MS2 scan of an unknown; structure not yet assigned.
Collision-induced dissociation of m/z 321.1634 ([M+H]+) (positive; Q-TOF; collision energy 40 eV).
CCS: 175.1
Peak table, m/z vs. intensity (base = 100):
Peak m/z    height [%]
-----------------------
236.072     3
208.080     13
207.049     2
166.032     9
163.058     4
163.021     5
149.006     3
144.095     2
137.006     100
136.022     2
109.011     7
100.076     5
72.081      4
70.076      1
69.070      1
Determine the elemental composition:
C17H24N2O2S
What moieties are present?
amide; thioether; benzene ring; prenyl
SMILES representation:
CC(C)=CCSc1ccccc1C(=O)NCC(C)(C)C(N)=O
